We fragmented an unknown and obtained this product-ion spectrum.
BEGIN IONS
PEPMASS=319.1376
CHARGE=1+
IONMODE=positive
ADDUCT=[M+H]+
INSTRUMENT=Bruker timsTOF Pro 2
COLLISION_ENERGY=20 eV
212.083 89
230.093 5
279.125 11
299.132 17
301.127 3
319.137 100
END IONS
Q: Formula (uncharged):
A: C16H16F2N4O
Q: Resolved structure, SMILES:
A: O=C(NC1(C(F)F)CC1)c1nc(C2CC2)n(-c2ccccc2)n1
Q: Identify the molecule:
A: 5-cyclopropyl-N-[1-(difluoromethyl)cyclopropyl]-1-phenyl-1H-1,2,4-triazole-3-carboxamide
